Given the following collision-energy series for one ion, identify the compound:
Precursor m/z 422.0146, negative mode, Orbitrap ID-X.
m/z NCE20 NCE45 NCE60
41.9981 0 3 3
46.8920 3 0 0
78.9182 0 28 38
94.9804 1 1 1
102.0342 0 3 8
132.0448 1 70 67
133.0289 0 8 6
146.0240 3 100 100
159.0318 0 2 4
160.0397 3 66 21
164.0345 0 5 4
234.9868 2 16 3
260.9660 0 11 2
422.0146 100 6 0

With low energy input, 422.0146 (C20H13BrN3O3-) is the prominent product ion; with high energy input, 146.0240 (C8H4NO2-) is.
Adduct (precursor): [M-H]-. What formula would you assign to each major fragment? 260.9660 C11H6BrN2O-, 234.9868 C10H8BrN2-, 160.0397 C9H6NO2-, 146.0240 C8H4NO2-, 132.0448 C8H6NO-, 78.9182 Br-. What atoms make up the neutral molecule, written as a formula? C20H14BrN3O3. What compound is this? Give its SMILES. Cc1cc(NC(=O)CN2C(=O)c3ccccc3C2=O)c2cc(Br)ccc2n1.
